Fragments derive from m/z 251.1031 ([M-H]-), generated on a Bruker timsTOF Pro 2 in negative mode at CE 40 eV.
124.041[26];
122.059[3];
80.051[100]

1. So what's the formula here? C12H16N2O4
2. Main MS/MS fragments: 124.041 C6H6NO2-; 80.051 C5H6N-
3. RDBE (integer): 6
4. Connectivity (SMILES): Cn1cccc1C(=O)N1CCOC(CC(=O)O)C1
